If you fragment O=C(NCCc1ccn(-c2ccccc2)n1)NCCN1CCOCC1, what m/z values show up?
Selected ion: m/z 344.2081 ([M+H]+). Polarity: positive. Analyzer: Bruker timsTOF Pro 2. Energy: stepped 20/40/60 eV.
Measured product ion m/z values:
mz_array = { 70.065, 91.055, 113.072, 114.092, 131.118, 144.081, 157.098, 171.092, 188.119, 214.098, 257.140, 344.208 };
intensity_array = { 5, 4, 5, 39, 8, 5, 100, 71, 83, 6, 9, 26 };
CCS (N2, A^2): 180.6
